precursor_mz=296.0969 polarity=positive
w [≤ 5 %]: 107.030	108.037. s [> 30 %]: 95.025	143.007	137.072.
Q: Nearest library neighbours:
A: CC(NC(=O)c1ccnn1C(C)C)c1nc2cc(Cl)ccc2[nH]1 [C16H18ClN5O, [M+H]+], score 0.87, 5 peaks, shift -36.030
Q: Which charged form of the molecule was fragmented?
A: [M+H]+
Q: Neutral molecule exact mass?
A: 295.0888
Q: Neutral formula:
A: C14H15ClFN3O
Q: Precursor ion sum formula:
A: C14H16ClFN3O+
Q: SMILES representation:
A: CC(C)n1cnc(C(=O)NCc2ccc(Cl)cc2F)c1
Q: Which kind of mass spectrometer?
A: Bruker timsTOF Pro 2
Q: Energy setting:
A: 40 eV
Q: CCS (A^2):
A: 174.4
